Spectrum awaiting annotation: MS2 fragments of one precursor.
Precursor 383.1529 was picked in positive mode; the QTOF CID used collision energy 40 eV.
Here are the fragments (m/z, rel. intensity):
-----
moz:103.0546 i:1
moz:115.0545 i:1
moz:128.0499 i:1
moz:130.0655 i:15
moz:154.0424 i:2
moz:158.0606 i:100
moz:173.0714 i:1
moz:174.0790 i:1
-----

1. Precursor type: [M+H]+
2. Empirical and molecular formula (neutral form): C22H23ClN2O2
3. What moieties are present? tertiary amine, benzene ring, pyridine, morpholine, aryl chloride
4. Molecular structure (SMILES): CC1(C)COC(c2ccccc2Cl)CN1Cc1cc2ccccc2[nH]c1=O
